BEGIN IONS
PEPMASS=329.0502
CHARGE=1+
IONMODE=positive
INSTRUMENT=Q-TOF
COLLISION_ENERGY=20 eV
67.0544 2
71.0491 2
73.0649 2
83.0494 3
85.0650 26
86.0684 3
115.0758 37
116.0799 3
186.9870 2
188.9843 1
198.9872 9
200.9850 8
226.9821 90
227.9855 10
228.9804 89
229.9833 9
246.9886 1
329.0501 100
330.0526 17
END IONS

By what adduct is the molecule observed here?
[M+H]+
What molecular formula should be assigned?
C13H17BrN2O3
Inferred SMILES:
C(OCC(=O)Nc1cc(C)c(Br)cn1)C1CCCO1
State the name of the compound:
N-(5-bromo-4-methylpyridin-2-yl)-2-[(oxolan-2-yl)methoxy]acetamide
